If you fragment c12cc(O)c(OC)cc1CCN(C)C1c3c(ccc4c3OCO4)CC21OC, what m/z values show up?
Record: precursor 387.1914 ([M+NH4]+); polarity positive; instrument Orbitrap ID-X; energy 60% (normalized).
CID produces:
67.0540 = 54, 95.0853 = 81 "C7H11+", 96.0807 = 182 "C6H10N+", 105.0697 = 38 "C8H9+", 115.0541 = 46 "C9H7+", 117.0573 = 34 "C8H7N+", 118.0650 = 62 "C8H8N+", 124.0757 = 154 "C7H10NO+", 132.0445 = 91 "C8H6NO+", 132.0808 = 257 "C9H10N+",
142.0653 = 121 "C10H8N+", 158.0603 = 35 "C10H8NO+", 160.0759 = 999 "C10H10NO+", 172.0761 = 65 "C11H10NO+", 176.0711 = 59 "C10H10NO2+", 184.0975 = 84, 187.0872 = 90, 201.1028 = 104, 204.1024 = 32 "C12H14NO2+", 327.1718 = 34
